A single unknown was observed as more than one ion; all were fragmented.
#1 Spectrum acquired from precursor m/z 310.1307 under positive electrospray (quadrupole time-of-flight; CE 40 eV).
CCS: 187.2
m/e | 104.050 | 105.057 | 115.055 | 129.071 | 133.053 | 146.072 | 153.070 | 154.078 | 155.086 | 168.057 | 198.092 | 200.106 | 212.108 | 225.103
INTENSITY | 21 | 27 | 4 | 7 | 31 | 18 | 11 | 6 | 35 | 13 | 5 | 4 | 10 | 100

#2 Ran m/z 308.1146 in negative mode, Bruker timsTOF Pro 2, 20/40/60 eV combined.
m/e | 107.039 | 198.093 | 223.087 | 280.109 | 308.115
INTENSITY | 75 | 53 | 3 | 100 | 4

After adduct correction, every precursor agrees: 309.1234 from 310.1307 as [M+H]+, 309.1219 from 308.1146 as [M-H]-.
Identify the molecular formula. C16H15N5O2. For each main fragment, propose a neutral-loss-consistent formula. from the [M-H]- precursor, 198.093 C13H12NO-. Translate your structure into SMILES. n1ncn(CC(=O)Nc2ccc(Oc3cccc(C)c3)cc2)n1.
